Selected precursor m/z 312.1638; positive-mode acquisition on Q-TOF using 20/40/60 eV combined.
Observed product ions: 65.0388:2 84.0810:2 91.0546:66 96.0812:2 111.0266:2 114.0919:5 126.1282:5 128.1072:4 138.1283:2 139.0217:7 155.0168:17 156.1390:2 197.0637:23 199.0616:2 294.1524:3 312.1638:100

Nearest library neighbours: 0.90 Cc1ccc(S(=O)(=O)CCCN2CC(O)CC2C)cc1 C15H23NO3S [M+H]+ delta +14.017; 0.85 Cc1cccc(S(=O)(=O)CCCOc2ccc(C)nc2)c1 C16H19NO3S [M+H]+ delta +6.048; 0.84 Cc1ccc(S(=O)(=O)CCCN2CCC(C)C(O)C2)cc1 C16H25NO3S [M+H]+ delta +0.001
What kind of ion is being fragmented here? [M+H]+
Formula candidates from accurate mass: C11H20F3N5O2 (-1.2 ppm), C16H25NO3S (+3.2 ppm), C8H22ClN9O2 (-6.3 ppm); 22 CHNOPSFCl formulas within 10 ppm
Formula: C16H25NO3S
Determine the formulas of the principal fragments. 294.1524 C16H24NO2S+; 197.0637 C10H13O2S+; 155.0168 C7H7O2S+; 139.0217 C7H7OS+; 128.1072 C7H14NO+; 126.1282 C8H16N+; 114.0919 C6H12NO+; 91.0546 C7H7+
Molecular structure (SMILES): Cc1cccc(S(=O)(=O)CCCN2CCCCC2CO)c1
